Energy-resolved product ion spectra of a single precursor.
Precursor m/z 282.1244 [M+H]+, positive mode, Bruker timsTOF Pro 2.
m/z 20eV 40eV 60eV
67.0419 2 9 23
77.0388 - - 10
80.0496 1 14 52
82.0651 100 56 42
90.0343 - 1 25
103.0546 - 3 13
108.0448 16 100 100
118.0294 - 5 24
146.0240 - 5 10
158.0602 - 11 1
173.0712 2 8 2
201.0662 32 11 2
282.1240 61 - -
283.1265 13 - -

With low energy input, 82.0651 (C5H8N+) is the prominent product ion; with high energy input, 108.0448 (C6H6NO+) is.
Formula	C16H15N3O2
Smiles	c1(-c2ncc(C)o2)cccc(NC(=O)c2cccn2C)c1
